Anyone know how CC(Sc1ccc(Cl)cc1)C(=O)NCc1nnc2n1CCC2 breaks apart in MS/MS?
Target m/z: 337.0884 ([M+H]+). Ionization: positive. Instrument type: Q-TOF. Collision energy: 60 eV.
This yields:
Product m/z	82.040	110.072	122.072	134.072	136.087	137.083	139.098	142.972
rel. int.	11.9	95.1	41.9	11.2	45.6	100.0	10.3	16.5
assignment	C3H4N3+	C5H8N3+	C6H8N3+	-	-	C6H9N4+	C6H11N4+	C6H4ClS+
CCS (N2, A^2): 168.3
